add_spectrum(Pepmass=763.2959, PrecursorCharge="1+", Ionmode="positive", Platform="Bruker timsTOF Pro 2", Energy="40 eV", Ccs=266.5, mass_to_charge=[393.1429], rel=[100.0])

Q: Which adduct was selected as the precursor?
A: [2M+Na]+
Q: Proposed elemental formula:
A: C20H22N2O5
